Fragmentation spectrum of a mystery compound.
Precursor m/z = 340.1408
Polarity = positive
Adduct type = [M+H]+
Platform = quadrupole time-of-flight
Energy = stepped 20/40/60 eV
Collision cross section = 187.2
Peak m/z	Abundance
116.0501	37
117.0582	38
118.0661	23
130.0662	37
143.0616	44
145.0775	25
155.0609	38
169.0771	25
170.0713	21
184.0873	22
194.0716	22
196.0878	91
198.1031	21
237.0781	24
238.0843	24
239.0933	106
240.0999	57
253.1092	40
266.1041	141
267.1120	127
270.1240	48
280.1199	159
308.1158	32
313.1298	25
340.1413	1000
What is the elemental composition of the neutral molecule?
C17H17N5O3
Translate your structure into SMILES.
COCC(=O)N1CCc2cc(Nc3ncnc4onc(C)c34)ccc21
